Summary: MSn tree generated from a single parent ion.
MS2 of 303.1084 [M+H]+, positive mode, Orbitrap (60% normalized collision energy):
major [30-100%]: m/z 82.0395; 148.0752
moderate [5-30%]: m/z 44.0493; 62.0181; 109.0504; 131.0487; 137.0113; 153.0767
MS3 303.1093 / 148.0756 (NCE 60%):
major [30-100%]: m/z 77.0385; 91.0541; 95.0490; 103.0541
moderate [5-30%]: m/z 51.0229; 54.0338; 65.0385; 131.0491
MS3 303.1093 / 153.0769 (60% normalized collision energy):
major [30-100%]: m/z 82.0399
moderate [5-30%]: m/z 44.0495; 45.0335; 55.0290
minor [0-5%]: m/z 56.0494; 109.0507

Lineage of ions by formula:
C14H15N4O4+, minus C5H5N3O3 gives C9H10NO+
C14H15N4O4+, minus C8H6O3 gives C6H9N4O+
FORMULA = C14H14N4O4
NAME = 4-[2-(2H-1,2,3-triazol-2-yl)acetyl]-2,3,4,5-tetrahydro-1,4-benzoxazepine-5-carboxylic acid
SMILES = O=C(O)C1c2ccccc2OCCN1C(=O)Cn1nccn1
